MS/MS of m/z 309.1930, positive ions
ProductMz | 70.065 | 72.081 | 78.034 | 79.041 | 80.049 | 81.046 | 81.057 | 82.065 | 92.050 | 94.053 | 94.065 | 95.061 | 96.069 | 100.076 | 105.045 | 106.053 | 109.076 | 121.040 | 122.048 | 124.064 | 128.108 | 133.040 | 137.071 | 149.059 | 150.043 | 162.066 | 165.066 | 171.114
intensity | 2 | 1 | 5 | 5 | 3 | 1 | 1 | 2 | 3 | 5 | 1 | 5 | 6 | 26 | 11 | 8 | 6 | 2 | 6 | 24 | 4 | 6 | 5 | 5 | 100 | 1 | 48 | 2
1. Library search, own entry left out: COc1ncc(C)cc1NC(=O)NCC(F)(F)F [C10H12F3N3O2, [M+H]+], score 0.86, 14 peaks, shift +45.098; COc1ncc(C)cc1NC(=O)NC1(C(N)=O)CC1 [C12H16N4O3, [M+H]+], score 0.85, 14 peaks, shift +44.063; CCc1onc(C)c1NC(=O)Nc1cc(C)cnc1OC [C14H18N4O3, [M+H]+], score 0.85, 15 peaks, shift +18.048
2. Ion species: [M+H]+
3. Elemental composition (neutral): C15H24N4O3
4. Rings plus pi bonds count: 6
5. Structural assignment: Cc1cnc(OC)c(NC(=O)NCCCN2CCOCC2)c1
6. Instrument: Bruker timsTOF Pro 2
7. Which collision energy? 60 eV
8. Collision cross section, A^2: 174.5
